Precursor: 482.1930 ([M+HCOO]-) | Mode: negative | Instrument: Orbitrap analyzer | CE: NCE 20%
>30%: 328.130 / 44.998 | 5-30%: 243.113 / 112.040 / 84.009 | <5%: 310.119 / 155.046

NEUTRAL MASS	437.1951
CANDIDATE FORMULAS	C24H27N3O5 (-0.6 ppm), C21H31ClF3NO3 (+0.8 ppm), C15H33ClFN3O8 (+1.8 ppm), C17H32F5N3S2 (-2.3 ppm); 70 CHNOPSFCl formulas within 5 ppm
FORMULA	C24H27N3O5
PRECURSOR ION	C25H28N3O7-
FRAGMENTS	328.130 C17H18N3O4-; 310.119 C17H16N3O3-; 243.113 C14H15N2O2-; 112.040 C5H6NO2-; 84.009 C3H2NO2-; 44.998 CHO2-
SMILES	O=C(NCC(=O)N1CCc2ccccc2C1)C1CC(O)CN1C(=O)OCc1ccccc1
